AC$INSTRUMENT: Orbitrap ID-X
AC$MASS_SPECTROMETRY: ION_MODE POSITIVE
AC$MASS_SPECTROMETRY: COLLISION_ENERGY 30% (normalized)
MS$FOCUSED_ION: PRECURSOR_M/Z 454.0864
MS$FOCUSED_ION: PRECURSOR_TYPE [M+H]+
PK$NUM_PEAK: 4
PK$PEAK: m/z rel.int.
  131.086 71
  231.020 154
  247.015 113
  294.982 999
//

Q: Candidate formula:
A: C20H18F3N3O2S2
Q: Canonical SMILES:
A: Cc1sc(-c2cc(C(F)(F)F)[nH]n2)cc1S(=O)(=O)N1CC=C(c2ccccc2)CC1
